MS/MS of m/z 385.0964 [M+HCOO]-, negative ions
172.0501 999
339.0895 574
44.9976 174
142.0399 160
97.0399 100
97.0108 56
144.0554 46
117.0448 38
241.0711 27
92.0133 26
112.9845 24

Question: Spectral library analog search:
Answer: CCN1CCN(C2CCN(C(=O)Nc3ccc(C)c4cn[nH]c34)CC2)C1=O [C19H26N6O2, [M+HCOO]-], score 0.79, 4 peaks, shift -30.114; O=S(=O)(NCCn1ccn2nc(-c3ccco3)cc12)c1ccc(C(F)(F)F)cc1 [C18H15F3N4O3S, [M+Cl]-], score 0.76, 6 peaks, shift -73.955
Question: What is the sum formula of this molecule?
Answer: C17H16N4O2S
Question: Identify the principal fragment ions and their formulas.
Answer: 339.0895 C17H15N4O2S-; 172.0501 C9H6N3O-; 142.0399 C8H4N3-
Question: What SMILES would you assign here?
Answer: Cc1csc(C(=O)NCCn2ccn3nc(-c4ccco4)cc23)c1
Question: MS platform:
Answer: Orbitrap ID-X
Question: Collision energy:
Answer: stepped or merged NCE 15/20/60
